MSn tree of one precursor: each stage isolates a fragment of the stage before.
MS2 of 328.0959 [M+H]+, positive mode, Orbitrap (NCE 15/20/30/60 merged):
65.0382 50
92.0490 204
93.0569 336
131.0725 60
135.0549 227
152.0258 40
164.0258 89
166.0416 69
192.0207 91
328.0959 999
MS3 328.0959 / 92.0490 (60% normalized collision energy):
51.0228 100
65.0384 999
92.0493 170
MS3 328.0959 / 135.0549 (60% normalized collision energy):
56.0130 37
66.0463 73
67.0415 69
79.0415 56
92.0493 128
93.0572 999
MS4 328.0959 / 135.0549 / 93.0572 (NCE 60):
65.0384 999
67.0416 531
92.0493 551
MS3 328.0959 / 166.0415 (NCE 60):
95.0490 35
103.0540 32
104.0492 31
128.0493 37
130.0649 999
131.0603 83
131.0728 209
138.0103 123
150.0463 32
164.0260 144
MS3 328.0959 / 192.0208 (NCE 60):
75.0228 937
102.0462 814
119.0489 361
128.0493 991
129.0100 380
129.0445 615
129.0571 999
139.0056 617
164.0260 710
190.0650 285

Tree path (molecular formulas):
C16H15ClN5O+, minus C10H9ClN4O gives C6H6N+
C16H15ClN5O+, minus C9H8ClN3 gives C7H7N2O+, minus CNO gives C6H7N+
1. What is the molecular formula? C16H14ClN5O
2. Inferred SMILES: Cc1c(C(=O)NCc2cccnc2)nnn1-c1cccc(Cl)c1
